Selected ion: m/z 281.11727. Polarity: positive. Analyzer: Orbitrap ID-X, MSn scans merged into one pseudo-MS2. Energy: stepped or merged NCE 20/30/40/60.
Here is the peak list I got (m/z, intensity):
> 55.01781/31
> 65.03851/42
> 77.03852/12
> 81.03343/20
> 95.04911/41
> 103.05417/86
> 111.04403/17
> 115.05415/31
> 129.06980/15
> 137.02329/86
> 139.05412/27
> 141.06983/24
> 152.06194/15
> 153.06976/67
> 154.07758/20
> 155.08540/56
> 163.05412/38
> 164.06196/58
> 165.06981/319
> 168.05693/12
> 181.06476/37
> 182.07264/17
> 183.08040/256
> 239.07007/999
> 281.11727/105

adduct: [M+H]+
formula: C18H16O3
smiles: CC(C)Oc1ccc2c(=O)c(-c3ccccc3)coc2c1
name: ipriflavone
